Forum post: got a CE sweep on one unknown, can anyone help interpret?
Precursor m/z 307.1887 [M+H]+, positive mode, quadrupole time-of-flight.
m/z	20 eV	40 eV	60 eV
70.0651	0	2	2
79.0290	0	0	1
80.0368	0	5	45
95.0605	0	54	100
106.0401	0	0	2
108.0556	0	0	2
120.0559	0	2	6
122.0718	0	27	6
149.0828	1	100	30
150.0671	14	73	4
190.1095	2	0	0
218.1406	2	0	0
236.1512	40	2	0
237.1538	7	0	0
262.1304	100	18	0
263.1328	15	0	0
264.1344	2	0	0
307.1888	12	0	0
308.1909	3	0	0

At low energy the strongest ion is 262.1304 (C12H16N5O2+), but at high energy 95.0605 (C5H7N2+) outgrows it.
Fragments: 262.1304 C12H16N5O2+, 236.1512 C11H18N5O+, 150.0671 C7H8N3O+, 149.0828 C7H9N4+, 122.0718 C6H8N3+, 95.0605 C5H7N2+, 80.0368 C4H4N2+
Formula: C14H22N6O2
Smiles: CCNC(=O)N1CCC(NC(=O)c2cnc(N(C)C)cn2)C1
Name: 5-(dimethylamino)-N-[1-(ethylcarbamoyl)pyrrolidin-3-yl]pyrazine-2-carboxamide
